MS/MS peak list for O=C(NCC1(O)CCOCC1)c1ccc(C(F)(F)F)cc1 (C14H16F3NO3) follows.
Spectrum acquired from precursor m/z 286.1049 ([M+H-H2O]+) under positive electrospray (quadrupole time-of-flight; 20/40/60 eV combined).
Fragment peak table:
Mz 69.0700 Int 2 C5H9+, Mz 77.0391 Int 4 C6H5+, Mz 79.0544 Int 6 C6H7+, Mz 95.0297 Int 7, Mz 96.0812 Int 2 C6H10N+, Mz 97.0652 Int 64 C6H9O+, Mz 125.0195 Int 3 C7H3F2+, Mz 145.0264 Int 95 C7H4F3+, Mz 173.0218 Int 100 C8H4F3O+, Mz 190.0479 Int 7 C8H7F3NO+, Mz 256.0949 Int 29 C13H13F3NO+, Mz 268.0946 Int 7 C14H13F3NO+, Mz 286.1059 Int 36 C14H15F3NO2+
